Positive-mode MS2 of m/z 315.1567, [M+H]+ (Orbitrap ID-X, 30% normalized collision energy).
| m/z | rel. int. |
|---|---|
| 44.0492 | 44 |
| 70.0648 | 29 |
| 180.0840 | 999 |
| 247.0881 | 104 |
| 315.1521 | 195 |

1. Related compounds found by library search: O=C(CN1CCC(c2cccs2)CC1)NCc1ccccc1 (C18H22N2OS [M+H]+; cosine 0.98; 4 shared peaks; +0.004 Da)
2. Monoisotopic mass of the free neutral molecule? 314.1491
3. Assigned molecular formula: C15H18N6O2
4. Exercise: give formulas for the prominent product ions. 44.0492 C2H6N+
5. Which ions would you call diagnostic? 70.0648 = pyrrolinium (proline/pyrrolidine immonium)
6. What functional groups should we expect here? amide; pyrrolidine; pyrimidine
7. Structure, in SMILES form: O=C(COc1ncccn1)NCc1nccc(N2CCCC2)n1
